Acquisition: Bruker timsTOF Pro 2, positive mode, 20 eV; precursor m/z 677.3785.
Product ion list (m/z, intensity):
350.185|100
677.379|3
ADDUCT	[2M+Na]+
FORMULA	C19H25N3O2
FRAGMENTS	350.185 C19H25N3NaO2+
